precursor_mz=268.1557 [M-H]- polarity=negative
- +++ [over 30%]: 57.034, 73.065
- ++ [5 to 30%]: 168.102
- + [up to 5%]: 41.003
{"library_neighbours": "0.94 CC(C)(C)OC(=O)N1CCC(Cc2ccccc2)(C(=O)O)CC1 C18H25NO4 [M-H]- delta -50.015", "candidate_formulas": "C14H23NO4 (+1.0 ppm), C7H23N7O2S (-1.6 ppm), C12H25F2NOS (+1.8 ppm), C11H24FNO5 (-3.2 ppm), C8H24N5O3P (+4.8 ppm); 7 CHNOPSFCl formulas within 5 ppm", "formula": "C14H23NO4", "precursor_ion": "C14H22NO4-", "smiles": "CC(C)(C)OC(=O)N1CC(C(=O)O)C2(CCCC2)C1", "instrument": "Orbitrap ID-X", "collision_energy": "NCE 60"}
